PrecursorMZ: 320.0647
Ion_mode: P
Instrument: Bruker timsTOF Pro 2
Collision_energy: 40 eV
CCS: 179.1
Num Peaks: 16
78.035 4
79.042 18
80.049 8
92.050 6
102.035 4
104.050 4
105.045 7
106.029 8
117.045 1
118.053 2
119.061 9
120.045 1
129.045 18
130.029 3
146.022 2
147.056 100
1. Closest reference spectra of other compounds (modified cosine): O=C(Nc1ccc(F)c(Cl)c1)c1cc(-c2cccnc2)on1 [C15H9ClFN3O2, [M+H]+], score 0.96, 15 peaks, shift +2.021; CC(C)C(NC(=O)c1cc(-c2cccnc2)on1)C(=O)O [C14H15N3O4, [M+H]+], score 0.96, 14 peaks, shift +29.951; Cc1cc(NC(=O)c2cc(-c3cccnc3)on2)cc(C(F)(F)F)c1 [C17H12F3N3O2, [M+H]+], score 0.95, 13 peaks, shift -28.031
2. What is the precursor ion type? [M+H]+
3. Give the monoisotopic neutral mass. 319.0569
4. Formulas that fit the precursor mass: C12H18ClN3OS2 (-1.7 ppm), C15H8F3N3O2 (+1.8 ppm), C13H13F3NO3P (-3.4 ppm); 74 CHNOPSFCl formulas within 10 ppm
5. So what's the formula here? C15H8F3N3O2
6. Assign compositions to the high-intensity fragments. 147.056 C8H7N2O+; 119.061 C7H7N2+; 80.049 C5H6N+; 79.042 C5H5N+
7. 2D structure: O=C(Nc1ccc(F)c(F)c1F)c1cc(-c2cccnc2)on1
